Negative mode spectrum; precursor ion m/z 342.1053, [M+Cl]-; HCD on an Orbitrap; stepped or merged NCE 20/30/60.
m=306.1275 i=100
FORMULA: C15H21N3O2S
SMILES: CC(C)(O)C(C)(C)NC(=O)c1cc(-c2csc(C)n2)c[nH]1
